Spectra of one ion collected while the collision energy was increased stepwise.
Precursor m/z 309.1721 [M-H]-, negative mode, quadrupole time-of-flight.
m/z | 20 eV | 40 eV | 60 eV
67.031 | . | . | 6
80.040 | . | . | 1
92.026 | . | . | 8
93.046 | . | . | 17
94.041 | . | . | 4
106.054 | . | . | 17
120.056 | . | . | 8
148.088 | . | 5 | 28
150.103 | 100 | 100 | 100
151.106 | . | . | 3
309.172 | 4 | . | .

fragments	150.103 C8H12N3-; 148.088 C8H10N3-; 106.054 C6H6N2-; 93.046 C5H5N2-
formula	C18H22N4O
smiles	[nH]1ccnc1C1CCCCN1C(=O)NC1CCc2ccccc21
